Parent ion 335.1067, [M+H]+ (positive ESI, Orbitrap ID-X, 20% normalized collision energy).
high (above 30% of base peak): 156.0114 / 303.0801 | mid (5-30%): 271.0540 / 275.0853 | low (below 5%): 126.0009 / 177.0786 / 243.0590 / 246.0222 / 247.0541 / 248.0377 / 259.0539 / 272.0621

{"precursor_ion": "C16H19N2O4S+", "fragments": "303.0801 C15H15N2O3S+; 275.0853 C14H15N2O2S+; 271.0540 C14H11N2O2S+; 246.0222 C12H8NO3S+; 156.0114 C6H6NO2S+", "neutral_losses": "CH4O (methanol) to 303.0801", "formula": "C16H18N2O4S", "groups": "amide, methoxy, benzene ring, thiazole", "name": "6-methoxy-4-[4-(methoxymethyl)-1,3-thiazole-5-carbonyl]-2-methyl-3,4-dihydro-2H-1,4-benzoxazine", "smiles": "COCc1ncsc1C(=O)N1CC(C)Oc2ccc(OC)cc21"}
